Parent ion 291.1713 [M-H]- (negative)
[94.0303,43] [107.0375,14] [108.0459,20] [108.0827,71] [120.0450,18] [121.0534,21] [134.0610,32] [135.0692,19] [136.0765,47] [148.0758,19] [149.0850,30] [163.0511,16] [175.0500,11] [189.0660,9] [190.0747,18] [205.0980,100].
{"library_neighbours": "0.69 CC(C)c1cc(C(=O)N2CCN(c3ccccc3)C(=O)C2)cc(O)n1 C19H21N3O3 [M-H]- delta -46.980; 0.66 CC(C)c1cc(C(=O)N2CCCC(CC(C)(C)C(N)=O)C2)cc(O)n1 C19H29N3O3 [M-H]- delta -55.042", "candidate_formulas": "C14H26F2N2S (+0.3 ppm), C16H24N2O3 (-0.4 ppm), C9H21FN8O2 (+4.9 ppm), C15H29ClO3 (-6.7 ppm); 14 CHNOPSFCl formulas within 10 ppm", "formula": "C16H24N2O3", "precursor_ion": "C16H23N2O3-", "groups": "amide, pyridine", "smiles": "CC(C)c1cc(C(=O)N(C)CC2CCCOC2)cc(O)n1", "name": "2-hydroxy-N-methyl-N-[(oxan-3-yl)methyl]-6-(propan-2-yl)pyridine-4-carboxamide", "instrument": "Bruker timsTOF Pro 2", "collision_energy": "60 eV", "ccs": "179.9"}
